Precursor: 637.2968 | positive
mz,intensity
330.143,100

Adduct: [2M+Na]+
Neutral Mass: 307.1532
Formula: C15H21N3O4
Instrument: Bruker timsTOF Pro 2
Collision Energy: 40 eV
Ccs: 249.2
